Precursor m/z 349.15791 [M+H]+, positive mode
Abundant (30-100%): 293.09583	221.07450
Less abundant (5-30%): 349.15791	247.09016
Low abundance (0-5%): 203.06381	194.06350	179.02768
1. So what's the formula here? C18H24N2O3S
2. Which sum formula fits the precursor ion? C18H25N2O3S+
3. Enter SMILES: CCCCOC(=O)C(C)n1cnc2sc3c(c2c1=O)CCC(C)C3
4. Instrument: Orbitrap ID-X
5. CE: NCE 45
